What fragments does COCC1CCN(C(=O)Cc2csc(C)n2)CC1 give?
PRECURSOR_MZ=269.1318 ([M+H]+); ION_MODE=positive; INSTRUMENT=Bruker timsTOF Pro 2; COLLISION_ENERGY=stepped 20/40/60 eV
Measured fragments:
m/z	Relative intensity
70.9953	19
98.0971	43
112.0222	49
130.1235	40
269.1320	100
CCS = 164.2
